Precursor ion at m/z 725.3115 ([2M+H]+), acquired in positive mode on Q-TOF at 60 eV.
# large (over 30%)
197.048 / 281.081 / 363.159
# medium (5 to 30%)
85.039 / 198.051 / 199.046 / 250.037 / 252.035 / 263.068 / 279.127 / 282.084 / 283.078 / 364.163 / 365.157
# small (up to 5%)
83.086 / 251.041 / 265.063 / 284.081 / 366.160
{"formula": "C18H23ClN4O2", "precursor_ion": "C36H47Cl2N8O4+", "groups": "amide; aniline nitrogen; benzene ring; aryl chloride", "smiles": "Cc1noc(CNc2ccc(C(=O)N(C)C3CCCCC3)c(Cl)c2)n1"}
